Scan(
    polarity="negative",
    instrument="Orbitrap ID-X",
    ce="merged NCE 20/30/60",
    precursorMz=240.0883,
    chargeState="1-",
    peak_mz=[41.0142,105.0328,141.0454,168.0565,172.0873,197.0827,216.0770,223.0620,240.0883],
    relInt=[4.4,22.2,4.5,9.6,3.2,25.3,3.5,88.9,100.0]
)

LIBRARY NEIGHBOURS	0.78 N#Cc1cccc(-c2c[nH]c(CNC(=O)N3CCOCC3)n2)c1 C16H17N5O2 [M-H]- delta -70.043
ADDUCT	[M-H]-
NEUTRAL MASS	241.0964
FORMULA	C12H11N5O
FRAGMENTS	223.0620 C12H7N4O-, 197.0827 C11H9N4-, 105.0328 C5H3N3-
GROUPS	pyridine; pyrimidine
SMILES	Nc1nc(=O)c2[nH]cc(Cc3cccnc3)c2[nH]1
